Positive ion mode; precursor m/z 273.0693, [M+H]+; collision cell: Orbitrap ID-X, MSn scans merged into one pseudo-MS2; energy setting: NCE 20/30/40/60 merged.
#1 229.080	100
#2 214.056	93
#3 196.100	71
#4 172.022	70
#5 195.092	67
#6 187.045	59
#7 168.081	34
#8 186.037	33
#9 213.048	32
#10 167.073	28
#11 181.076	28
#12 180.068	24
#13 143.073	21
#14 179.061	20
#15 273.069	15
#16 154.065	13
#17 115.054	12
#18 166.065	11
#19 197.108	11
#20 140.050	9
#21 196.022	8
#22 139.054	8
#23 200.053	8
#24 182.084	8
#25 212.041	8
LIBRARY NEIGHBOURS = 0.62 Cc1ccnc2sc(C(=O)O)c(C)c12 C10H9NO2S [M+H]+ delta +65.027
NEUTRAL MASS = 272.0619
CANDIDATE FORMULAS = C14H12N2O2S (+0.3 ppm), C9H15F2O5P (-1.8 ppm), C11H13FN2O3S (-3.9 ppm), C11H10F2N2O4 (+4.3 ppm), C9H7F3N6O (-4.9 ppm); 19 CHNOPSFCl formulas within 5 ppm
FORMULA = C14H12N2O2S
FRAGMENTS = 229.080 C13H13N2S+; 214.056 C12H10N2S+; 213.048 C12H9N2S+; 212.041 C12H8N2S+; 196.022 C12H6NS+; 172.022 C10H6NS+
NEUTRAL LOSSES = CO2 (carbon dioxide) to 229.080
SMILES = Cc1cc(C)c2c(-n3cccc3)c(C(=O)O)sc2n1
NAME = 4,6-dimethyl-3-(1H-pyrrol-1-yl)thieno[2,3-b]pyridine-2-carboxylic acid
